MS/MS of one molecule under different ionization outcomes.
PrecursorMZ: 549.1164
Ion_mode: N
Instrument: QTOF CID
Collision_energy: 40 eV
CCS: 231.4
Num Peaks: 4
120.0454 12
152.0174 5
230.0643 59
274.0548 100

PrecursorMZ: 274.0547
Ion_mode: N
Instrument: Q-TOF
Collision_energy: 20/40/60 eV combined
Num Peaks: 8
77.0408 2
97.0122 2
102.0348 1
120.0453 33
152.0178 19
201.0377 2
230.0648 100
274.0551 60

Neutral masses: 275.0618 from 549.1164 as [2M-H]-, 275.0620 from 274.0547 as [M-H]-.
Question: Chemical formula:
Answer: C14H13NO3S
Question: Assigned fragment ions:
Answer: from the [2M-H]- precursor, 274.0548 C14H12NO3S-; 230.0643 C13H12NOS-; 152.0174 C7H6NOS-; 120.0454 C7H6NO-
Question: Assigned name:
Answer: 3-{[2-(thiophen-3-yl)ethyl]carbamoyl}benzoic acid
Question: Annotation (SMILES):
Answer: O=C(O)c1cccc(C(=O)NCCc2ccsc2)c1
